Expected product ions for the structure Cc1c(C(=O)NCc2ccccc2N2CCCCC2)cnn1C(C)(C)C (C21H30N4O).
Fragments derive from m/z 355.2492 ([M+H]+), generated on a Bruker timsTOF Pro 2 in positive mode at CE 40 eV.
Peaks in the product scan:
>30%: 174.1283 [C12H16N+]	109.0398 [C5H5N2O+]
5-30%: 162.1282 [C11H16N+]	146.0971 [C10H12N+]	165.1030 [C9H13N2O+]
<5%: 118.0657 [C8H8N+]
